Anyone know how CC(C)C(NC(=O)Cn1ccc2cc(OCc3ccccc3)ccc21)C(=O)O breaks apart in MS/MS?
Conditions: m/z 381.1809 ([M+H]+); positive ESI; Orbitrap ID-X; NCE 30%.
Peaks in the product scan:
91.0542 86 C7H7+
191.1180 3
208.1122 3 C15H14N+
236.1070 100 C16H14NO+
237.1232 10
307.1807 5 C20H23N2O+
335.1754 11 C21H23N2O2+
353.1856 9 C21H25N2O3+
